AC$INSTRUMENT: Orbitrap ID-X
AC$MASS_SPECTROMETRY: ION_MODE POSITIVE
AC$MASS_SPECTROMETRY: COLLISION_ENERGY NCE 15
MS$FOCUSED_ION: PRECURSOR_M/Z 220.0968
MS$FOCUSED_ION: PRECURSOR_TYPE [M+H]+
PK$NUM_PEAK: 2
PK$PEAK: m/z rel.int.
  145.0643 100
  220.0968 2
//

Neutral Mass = 219.0895
Candidate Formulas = C12H13NO3 (-0.1 ppm), C10H15F2NS (+0.9 ppm), C7H14ClN5O (+3.8 ppm), C6H14N5O2P (+4.6 ppm)
Formula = C12H13NO3
Smiles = O=C(O)CNC(=O)c1ccc2c(c1)CCC2
Name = 2-(2,3-dihydro-1H-inden-5-ylformamido)acetic acid
